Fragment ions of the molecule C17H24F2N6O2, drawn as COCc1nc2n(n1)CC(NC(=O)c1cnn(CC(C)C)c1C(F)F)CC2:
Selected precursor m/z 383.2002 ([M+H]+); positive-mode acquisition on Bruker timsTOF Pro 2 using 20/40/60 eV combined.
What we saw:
134.0718 100 C7H8N3+
145.0213 25 C5H3F2N2O+
201.0838 11 C9H11F2N2O+
232.1449 3 C13H18N3O+
331.1672 2 C16H20FN6O+
351.1742 15 C16H21F2N6O+
383.2009 46 C17H25F2N6O2+
CCS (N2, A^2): 194.0
